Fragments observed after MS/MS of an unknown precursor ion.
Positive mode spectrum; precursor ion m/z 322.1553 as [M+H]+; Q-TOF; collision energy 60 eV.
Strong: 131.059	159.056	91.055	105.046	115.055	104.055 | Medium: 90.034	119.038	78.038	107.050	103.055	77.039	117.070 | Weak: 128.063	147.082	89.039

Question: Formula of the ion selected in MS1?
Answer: C19H20N3O2+
Question: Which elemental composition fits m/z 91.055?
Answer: C7H7+
Question: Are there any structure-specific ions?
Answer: 77.039 = phenyl
Question: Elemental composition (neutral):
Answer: C19H19N3O2
Question: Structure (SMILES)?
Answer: c12ccccn1c(C)nc2C(=O)NC1(c2ccc(OC)cc2)CC1
